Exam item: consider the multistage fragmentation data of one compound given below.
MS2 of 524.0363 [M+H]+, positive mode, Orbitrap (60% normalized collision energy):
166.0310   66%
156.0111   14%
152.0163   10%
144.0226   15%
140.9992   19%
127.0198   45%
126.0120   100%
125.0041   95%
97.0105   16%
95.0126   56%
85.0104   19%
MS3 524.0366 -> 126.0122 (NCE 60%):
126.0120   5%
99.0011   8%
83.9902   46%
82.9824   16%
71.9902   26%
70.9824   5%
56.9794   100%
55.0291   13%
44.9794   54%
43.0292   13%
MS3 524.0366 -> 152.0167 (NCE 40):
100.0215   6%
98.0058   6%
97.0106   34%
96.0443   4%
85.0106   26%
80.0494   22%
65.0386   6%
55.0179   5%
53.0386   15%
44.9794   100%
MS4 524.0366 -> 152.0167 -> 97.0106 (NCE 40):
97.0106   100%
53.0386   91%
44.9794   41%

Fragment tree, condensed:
C19H18N5O7S3+ -(C15H14N2O7S2)-> C4H4N3S+
C19H18N5O7S3+ -(C12H12N4O6S2)-> C7H6NOS+ -(C2HNO)-> C5H5S+
Q: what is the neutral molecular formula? C19H17N5O7S3. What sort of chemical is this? Lactams / Beta lactams. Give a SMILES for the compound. CON=C(C(=O)NC1C(=O)N2C(C(=O)O)=C(CSC(=O)c3ccco3)CSC12)c1csc(N)n1. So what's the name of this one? Ceftiofur.
